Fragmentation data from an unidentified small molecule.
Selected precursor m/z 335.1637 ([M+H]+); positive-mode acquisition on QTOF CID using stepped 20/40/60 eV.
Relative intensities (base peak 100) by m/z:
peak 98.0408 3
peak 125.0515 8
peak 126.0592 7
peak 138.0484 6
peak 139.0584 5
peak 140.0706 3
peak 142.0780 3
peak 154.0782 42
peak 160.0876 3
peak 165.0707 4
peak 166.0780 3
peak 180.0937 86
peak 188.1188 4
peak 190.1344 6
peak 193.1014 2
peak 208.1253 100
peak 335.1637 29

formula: C15H19FN6O2
smiles: CCc1ncnc(N2CCCC(n3cc(C(=O)OC)nn3)C2)c1F
